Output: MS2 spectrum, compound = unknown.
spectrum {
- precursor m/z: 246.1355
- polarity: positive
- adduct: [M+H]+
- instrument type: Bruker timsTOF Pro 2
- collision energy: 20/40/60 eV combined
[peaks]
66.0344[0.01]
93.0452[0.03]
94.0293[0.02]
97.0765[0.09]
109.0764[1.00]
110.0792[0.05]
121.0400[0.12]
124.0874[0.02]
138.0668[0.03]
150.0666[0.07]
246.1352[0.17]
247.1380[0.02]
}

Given [M+H]+, one obtains M = 246.1355 - 1.0073 = 245.1282 Da.
Even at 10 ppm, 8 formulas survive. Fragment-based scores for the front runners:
C12H15N5O +2.3 ppm, 95%
C9H16FN5O2 -2.4 ppm, 82%
C10H20N3O2P -4.4 ppm, 82%
C11H20ClN3O -5.2 ppm, 77%
On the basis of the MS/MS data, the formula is C12H15N5O (+2.3 ppm; 8 rings and double bonds).
Working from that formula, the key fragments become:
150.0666 C7H8N3O+, loss of C5H8N2
121.0400 C6H5N2O+, loss of C6H11N3
109.0764 C6H9N2+, loss of C6H7N3O
97.0765 C5H9N2+, loss of C7H7N3O
Structure: Cc1ncncc1C(=O)NCc1cnn(C)c1C (C12H15N5O).
